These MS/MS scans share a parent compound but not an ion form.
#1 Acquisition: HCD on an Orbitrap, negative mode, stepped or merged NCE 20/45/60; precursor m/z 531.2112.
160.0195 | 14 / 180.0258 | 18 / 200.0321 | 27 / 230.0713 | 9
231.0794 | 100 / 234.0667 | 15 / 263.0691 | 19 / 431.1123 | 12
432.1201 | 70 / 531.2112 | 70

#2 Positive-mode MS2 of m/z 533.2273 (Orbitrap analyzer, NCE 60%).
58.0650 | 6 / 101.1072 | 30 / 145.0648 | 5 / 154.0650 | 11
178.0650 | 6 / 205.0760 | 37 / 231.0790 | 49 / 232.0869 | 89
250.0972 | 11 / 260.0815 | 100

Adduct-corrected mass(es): 532.2185 from 531.2112 as [M-H]-, 532.2200 from 533.2273 as [M+H]+.
FORMULA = C29H27F3N6O
FRAGMENTS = from the [M+H]+ precursor, 260.0815 C16H10N3O+, 232.0869 C15H10N3+, 145.0648 C10H9O+, 101.1072 C5H13N2+, 58.0650 C3H8N+
NAME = Ponatinib
SMILES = c1cc(NC(=O)c2ccc(C)c(C#Cc3cnc4cccnn34)c2)cc(C(F)(F)F)c1CN1CCN(C)CC1
